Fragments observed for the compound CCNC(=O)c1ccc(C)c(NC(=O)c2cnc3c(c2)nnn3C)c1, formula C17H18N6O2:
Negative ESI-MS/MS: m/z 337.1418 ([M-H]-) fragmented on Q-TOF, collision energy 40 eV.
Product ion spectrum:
major (>30%): 279.089 [C15H11N4O2-] / 293.105
moderate (5-30%): 90.023 / 91.031 / 132.045 [C8H6NO-] / 203.083 [C11H11N2O2-] / 265.110 / 266.115 / 277.110
minor (<5%): 105.046 / 118.017 / 222.066 / 238.098 / 250.099 / 277.082
CCS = 188.7
